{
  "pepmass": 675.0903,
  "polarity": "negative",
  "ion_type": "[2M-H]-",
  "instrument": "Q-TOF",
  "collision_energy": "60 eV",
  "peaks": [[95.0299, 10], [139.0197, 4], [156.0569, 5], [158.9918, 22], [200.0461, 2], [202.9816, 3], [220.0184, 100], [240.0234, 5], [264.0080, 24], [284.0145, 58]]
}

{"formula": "C13H11FN4O4S", "fragments": "284.0145 C10H7FN3O4S-, 220.0184 C9H6N3O2S-, 158.9918 C6H4FO2S-", "groups": "carboxylic acid; nitrile; sulfonamide; benzene ring; pyrazole; aryl fluoride", "smiles": "N#CCCn1ccc(NS(=O)(=O)c2ccc(C(=O)O)cc2F)n1", "name": "4-{[1-(2-cyanoethyl)-1H-pyrazol-3-yl]sulfamoyl}-3-fluorobenzoic acid"}
